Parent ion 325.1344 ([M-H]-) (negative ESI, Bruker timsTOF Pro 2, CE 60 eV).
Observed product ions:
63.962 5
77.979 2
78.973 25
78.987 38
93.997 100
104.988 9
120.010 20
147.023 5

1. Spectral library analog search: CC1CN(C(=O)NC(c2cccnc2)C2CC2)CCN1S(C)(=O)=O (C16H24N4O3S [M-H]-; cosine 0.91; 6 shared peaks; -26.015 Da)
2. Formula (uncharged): C14H22N4O3S
3. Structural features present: sulfonamide; urea; pyridine
4. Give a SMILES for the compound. CC(NC(=O)N1CCCN(S(C)(=O)=O)CC1)c1cccnc1
